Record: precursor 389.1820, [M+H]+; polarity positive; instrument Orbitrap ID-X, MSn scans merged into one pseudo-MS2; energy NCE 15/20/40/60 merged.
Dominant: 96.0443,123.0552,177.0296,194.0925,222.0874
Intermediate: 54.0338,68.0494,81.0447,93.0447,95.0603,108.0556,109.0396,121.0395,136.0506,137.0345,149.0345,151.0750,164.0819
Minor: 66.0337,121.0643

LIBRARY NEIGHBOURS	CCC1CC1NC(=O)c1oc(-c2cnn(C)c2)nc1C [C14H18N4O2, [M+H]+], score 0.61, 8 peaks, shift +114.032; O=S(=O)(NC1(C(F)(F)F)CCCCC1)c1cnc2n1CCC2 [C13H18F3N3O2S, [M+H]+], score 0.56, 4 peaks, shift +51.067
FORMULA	C19H24N4O5
FRAGMENTS	222.0874 C10H12N3O3+, 123.0552 C6H7N2O+, 96.0443 C5H6NO+
SMILES	CCNC(=O)Nc1ccc(OCC(=O)NCc2cc(OC)cc(OC)c2)nc1
NAME	N-[(3,5-DIMETHOXYPHENYL)METHYL]-2-({5-[(ETHYLCARBAMOYL)AMINO]PYRIDIN-2-YL}OXY)ACETAMIDE
